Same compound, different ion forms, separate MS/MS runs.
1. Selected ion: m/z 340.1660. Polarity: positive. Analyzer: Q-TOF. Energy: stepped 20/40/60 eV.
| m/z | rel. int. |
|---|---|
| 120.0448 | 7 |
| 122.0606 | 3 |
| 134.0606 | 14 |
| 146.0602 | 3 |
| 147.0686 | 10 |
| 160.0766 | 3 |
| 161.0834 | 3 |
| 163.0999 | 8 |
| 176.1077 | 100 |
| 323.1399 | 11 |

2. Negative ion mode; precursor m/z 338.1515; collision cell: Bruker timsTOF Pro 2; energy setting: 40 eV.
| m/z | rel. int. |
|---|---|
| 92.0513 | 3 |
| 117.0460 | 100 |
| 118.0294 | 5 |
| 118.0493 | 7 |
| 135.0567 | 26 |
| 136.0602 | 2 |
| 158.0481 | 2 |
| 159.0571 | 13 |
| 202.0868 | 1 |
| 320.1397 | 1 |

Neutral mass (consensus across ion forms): 339.1587 from 340.1660 as [M+H]+; 339.1588 from 338.1515 as [M-H]-
FORMULA	C19H21N3O3
FRAGMENTS	from the [M+H]+ precursor, 323.1399 C19H19N2O3+; 176.1077 C11H14NO+; 163.0999 C10H13NO+; 147.0686 C9H9NO+; 134.0606 C8H8NO+
NAME	2-[2-(2-ethyl-3,4-dihydro-2H-1,4-benzoxazin-4-yl)acetamido]benzamide
SMILES	CCC1CN(CC(=O)Nc2ccccc2C(N)=O)c2ccccc2O1
